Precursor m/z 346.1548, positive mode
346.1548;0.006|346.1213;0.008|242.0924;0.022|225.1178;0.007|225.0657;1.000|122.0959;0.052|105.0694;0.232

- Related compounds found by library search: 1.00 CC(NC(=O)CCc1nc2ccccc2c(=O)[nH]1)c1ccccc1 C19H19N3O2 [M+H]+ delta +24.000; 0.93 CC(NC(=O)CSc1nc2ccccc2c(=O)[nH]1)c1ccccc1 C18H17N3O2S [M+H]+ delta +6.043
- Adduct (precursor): [M+H]+
- Formula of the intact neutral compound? C21H19N3O2
- Molecular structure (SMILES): CC(NC(=O)c1ccccc1NC(=O)c1cccnc1)c1ccccc1
- Common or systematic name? N-(2-{[(1-phenylethyl)amino]carbonyl}phenyl)nicotinamide
- Instrument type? Orbitrap ID-X
- Collision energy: 20% (normalized)
